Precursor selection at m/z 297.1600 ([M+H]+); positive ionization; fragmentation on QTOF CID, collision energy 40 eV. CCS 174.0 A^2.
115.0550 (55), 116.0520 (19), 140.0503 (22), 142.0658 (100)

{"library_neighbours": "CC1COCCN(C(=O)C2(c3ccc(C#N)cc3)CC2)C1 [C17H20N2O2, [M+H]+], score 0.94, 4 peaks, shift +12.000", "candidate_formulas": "C18H20N2O2 (+0.8 ppm), C11H20N8S (-1.5 ppm), C13H23F3N2S (-2.3 ppm), C14H26ClFO3 (-9.2 ppm); 25 CHNOPSFCl formulas within 10 ppm", "formula": "C18H20N2O2", "smiles": "N#Cc1ccc(C2(C(=O)N3CCOC(C4CC4)C3)CC2)cc1"}
